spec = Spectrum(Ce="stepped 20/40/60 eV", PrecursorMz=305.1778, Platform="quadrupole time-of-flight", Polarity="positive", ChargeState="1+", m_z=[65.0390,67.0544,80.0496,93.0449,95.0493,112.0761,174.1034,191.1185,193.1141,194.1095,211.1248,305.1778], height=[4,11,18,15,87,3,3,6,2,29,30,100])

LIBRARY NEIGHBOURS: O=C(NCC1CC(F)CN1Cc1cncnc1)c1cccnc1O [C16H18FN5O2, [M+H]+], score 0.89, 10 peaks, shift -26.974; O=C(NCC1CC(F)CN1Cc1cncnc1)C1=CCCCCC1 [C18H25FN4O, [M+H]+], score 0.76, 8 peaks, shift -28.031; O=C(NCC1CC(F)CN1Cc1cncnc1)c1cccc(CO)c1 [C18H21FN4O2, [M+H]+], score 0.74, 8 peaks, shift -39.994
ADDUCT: [M+H]+
CANDIDATE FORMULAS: C16H21FN4O (+1.9 ppm), C16H24N4S (-5.4 ppm), C11H24N6O2S (+7.8 ppm); 17 CHNOPSFCl formulas within 10 ppm
FORMULA: C16H21FN4O
FRAGMENTS: 211.1248 C11H16FN2O+; 194.1095 C10H13FN3+; 95.0493 C6H7O+; 93.0449 C5H5N2+; 80.0496 C5H6N+
NAME: N-{[(2S,4S)-4-fluoro-1-[(pyrimidin-5-yl)methyl]pyrrolidin-2-yl]methyl}cyclopent-1-ene-1-carboxamide
SMILES: C(NC(=O)C1=CCCC1)C1CC(F)CN1Cc1cncnc1
